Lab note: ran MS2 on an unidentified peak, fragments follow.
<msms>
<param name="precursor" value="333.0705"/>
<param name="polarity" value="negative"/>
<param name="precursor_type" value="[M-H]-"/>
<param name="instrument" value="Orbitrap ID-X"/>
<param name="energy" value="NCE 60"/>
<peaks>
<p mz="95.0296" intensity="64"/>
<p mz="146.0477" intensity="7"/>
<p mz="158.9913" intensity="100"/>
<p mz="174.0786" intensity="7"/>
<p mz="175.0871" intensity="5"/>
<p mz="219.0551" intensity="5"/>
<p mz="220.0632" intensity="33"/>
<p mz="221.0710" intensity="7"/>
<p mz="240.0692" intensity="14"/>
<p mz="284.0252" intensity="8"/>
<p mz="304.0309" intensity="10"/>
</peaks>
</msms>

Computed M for [M-H]-: 333.0705 + 1.0073 = 334.0778
Formula: C16H15FN2O3S, -2.9 ppm, RDBE 10 (one of 49 candidates at 5 ppm).
Peak-by-peak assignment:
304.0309 C14H9FN2O3S-, loss of C2H5
284.0252 C14H8N2O3S-, loss of C2H6F
175.0871 C10H11N2O-, loss of C6H3FO2S
174.0786 C10H10N2O-, loss of C6H4FO2S
146.0477 C8H6N2O-, loss of C8H8FO2S
95.0296 C6H4F-, loss of C10H10N2O3S
These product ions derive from N(c1ccc2c(c1)CC(=O)N2CC)S(=O)(=O)c1ccccc1F, molecular formula C16H15FN2O3S.
